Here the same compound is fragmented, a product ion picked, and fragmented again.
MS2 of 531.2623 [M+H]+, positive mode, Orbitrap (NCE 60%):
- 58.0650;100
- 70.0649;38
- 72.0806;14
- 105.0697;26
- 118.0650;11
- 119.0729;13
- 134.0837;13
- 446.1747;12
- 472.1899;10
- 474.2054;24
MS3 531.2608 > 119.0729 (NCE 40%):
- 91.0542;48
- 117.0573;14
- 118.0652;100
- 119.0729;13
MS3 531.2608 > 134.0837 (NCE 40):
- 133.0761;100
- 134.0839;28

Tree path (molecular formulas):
C31H31N8O+ -(C23H22N7O)-> C8H9N+
C31H31N8O+ -(C23H21N6O)-> C8H10N2+
formula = C31H30N8O
name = Lck Inhibitor
smiles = Cc1cccc(C)c1-n1c(=O)c2cnc(Nc3ccc(N4CCN(C)CC4)cc3)nc2n2c3ccccc3nc12
